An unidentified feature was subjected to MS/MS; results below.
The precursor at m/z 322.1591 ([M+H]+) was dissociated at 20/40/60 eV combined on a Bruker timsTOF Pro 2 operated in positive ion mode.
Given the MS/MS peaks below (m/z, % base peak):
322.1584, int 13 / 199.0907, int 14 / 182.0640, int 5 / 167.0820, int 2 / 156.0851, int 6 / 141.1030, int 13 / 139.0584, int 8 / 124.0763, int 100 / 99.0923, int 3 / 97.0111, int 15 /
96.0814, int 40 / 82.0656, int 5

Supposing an [M+H]+ ion, M works out to 322.1591 - 1.0073 = 321.1518 Da.
Mass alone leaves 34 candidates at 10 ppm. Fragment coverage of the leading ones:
C13H24FN3O3S -1.3 ppm, 100%
C16H23N3O2S +2.3 ppm, 100%
C9H20FN9OS +7.1 ppm, 100%
Fragment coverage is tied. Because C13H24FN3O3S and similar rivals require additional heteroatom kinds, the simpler C16H23N3O2S is chosen (+2.3 ppm; RDBE 7).
Formulas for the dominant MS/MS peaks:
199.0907 C9H15N2OS+, loss of C7H9NO
156.0851 C8H14NS+, loss of C8H10N2O2
141.1030 C7H13N2O+, loss of C9H11NOS
139.0584 C8H11S+, loss of C8H13N3O2
124.0763 C7H10NO+, loss of C9H14N2OS
97.0111 C5H5S+, loss of C11H19N3O2
96.0814 C6H10N+, loss of C10H14N2O2S
These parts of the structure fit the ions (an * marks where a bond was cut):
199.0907 *NC(=O)NCC(C)Cc1cccs1
156.0851 *NCC(C)Cc1cccs1
141.1030 *NC1CC(=O)N(C2CC2)C1
139.0584 *CC(C)Cc1cccs1
Name: 3-(1-cyclopropyl-5-oxopyrrolidin-3-yl)-1-[2-methyl-3-(thiophen-2-yl)propyl]urea; Formula: C16H23N3O2S; SMILES: O=C(NCC(C)Cc1cccs1)NC1CC(=O)N(C2CC2)C1
Alternative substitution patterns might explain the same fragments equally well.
